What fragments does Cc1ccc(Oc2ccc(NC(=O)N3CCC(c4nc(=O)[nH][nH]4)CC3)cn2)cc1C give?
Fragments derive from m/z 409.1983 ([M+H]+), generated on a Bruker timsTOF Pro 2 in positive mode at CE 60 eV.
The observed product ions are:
> 30 %:
105.070 [C8H9+],241.098 [C14H13N2O2+]
5–30 %:
77.039 [C6H5+],79.055 [C6H7+],103.055 [C8H7+],137.035 [C6H5N2O2+],152.082 [C7H10N3O+],198.082 [C12H10N2O+]
Ion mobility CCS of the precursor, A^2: 198.4
